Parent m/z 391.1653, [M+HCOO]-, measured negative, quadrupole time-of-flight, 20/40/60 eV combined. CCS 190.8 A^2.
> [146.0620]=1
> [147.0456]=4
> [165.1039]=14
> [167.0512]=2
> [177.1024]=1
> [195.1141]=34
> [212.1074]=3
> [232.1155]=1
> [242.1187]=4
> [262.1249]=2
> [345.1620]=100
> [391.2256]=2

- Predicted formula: C19H23FN2O3
- Peak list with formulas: 345.1620 C19H22FN2O3-, 242.1187 C15H16NO2-, 195.1141 C10H15N2O2-, 165.1039 C9H13N2O-, 147.0456 C9H7O2-
- Functional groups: amide; benzene ring; pyrrolidine; aryl fluoride
- In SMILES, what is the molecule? O=C(NC1CC1)C1CC2OCCC2N1C(=O)CCc1ccccc1F
